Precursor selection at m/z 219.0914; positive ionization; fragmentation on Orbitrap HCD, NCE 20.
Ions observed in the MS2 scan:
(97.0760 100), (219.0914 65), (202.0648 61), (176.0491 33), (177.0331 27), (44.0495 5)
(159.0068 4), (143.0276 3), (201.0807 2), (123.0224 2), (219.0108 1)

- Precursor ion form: [M+H]+
- Elemental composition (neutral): C7H14N4O2S
- Can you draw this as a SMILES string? Cc1nc(S(=O)(=O)NCCN)cn1C
